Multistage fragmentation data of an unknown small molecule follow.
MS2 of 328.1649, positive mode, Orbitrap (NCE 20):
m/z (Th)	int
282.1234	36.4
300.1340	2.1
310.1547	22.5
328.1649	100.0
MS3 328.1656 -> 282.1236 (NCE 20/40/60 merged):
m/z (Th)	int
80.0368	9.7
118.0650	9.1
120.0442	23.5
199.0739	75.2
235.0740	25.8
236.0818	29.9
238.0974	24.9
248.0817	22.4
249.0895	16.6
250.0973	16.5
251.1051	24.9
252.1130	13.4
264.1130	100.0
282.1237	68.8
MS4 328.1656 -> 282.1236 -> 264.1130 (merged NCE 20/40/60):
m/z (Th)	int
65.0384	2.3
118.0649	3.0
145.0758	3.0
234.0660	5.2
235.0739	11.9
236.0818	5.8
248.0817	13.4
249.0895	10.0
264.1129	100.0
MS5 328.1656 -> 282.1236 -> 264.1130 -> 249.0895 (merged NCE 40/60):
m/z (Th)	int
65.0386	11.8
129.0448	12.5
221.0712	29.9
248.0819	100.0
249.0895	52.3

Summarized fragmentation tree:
C18H22N3O3+ -(C2H6O)-> C16H16N3O2+ -(H2O)-> C16H14N3O+ -(CH3)-> C15H11N3O+
Name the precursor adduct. [M+H]+
Anyone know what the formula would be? C18H21N3O3
Structural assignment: CCOc1ccccc1NC(=O)c1cc(C2CCOCC2)ncn1
Substance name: N-(2-Ethoxyphenyl)-6-(oxan-4-yl)pyrimidine-4-carboxamide
